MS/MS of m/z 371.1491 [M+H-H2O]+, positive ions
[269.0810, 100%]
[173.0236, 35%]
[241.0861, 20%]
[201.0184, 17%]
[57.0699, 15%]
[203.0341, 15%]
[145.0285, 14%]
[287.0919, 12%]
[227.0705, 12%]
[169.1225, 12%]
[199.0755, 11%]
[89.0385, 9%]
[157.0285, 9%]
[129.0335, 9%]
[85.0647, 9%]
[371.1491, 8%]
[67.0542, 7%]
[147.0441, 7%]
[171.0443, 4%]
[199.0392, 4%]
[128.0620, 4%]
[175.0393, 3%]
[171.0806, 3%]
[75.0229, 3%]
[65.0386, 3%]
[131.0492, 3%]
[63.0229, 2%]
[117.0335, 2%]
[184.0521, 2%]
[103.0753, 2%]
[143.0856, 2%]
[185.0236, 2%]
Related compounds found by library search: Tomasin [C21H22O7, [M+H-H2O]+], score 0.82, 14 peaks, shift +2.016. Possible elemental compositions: C8H22F5N8O2P (+0.1 ppm), C21H24O7 (+0.5 ppm), C15H25N4O6P (+3.1 ppm), C16H33ClO4S2 (+3.9 ppm), C16H25ClF4N2O2 (-4.3 ppm); 59 CHNOPSFCl formulas within 5 ppm. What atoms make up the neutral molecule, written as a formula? C21H24O7. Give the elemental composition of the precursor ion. C21H23O6+. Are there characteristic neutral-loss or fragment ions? 57.0699 = butyl cation. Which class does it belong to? Coumarins and derivatives / Furanocoumarins. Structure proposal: CC(C)CC(=O)OC(COc1c2occc2cc2ccc(=O)oc12)C(C)(C)O. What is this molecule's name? Heraclenol 2'-O-isovalerate. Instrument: Orbitrap ID-X, MSn scans merged into one pseudo-MS2. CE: merged NCE 15/20/40/60.
